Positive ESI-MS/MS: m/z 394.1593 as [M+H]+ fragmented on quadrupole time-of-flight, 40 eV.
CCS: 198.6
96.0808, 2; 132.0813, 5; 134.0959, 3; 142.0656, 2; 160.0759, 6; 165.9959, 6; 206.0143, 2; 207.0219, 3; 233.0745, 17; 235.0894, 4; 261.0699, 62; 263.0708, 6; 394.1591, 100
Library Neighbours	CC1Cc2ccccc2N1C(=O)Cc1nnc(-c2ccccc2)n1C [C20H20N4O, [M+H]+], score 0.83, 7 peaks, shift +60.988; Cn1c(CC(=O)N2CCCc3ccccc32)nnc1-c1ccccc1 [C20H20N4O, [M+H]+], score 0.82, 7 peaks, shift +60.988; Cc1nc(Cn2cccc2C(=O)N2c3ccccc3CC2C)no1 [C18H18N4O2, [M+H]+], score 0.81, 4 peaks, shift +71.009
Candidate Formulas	C13H23F4N3O6 (-0.7 ppm), C17H26F2NO5P (+0.9 ppm), C22H23N3O2S (+2.4 ppm), C16H28FN3O3S2 (-9.1 ppm); 117 CHNOPSFCl formulas within 10 ppm
Formula	C22H23N3O2S
Precursor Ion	C22H24N3O2S+
Fragments	263.0708 C12H13N3O2S+, 235.0894 C12H15N2OS+, 233.0745 C12H13N2OS+, 160.0759 C10H10NO+, 132.0813 C9H10N+
Rdbe	13
Smiles	n12c(nc3sc(C(=O)N4c5ccccc5CC4C)c(C)c3c1=O)CCCCC2
